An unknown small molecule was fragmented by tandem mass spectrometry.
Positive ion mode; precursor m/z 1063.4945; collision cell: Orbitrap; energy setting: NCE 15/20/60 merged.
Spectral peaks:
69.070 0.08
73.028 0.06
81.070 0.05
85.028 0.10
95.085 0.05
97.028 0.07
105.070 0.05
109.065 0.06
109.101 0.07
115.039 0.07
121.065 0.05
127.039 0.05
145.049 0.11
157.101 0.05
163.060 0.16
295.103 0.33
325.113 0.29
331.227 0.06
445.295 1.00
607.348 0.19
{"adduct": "[M+H]+", "neutral_mass": "1062.4883", "fragments": "607.348 C33H51O10+, 445.295 C27H41O5+, 325.113 C12H21O10+", "diagnostic_ions": "69.070 = prenyl cation", "formula": "C50H78O24", "np_class": "Terpenoids; Steroids", "smiles": "CC1CCC2(OC1)OC1CC3C4CCC5CC(OC6OC(CO)C(OC7OC(CO)C(O)C(OC8OCC(O)C(O)C8O)C7OC7OC(CO)C(O)C(O)C7O)C(O)C6O)C(O)CC5(C)C4=CC(=O)C3(C)C1C2C"}
